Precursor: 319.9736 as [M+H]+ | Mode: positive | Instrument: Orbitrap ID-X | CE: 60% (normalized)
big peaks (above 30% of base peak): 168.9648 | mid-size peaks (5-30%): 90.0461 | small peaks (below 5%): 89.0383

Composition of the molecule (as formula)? C14H10BrNOS. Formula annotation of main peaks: 168.9648 C7H6Br+; 90.0461 C7H6+; 89.0383 C7H5+. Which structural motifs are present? thioether, benzene ring, aryl bromide. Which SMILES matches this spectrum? Brc1ccc(CSc2nc3ccccc3o2)cc1.
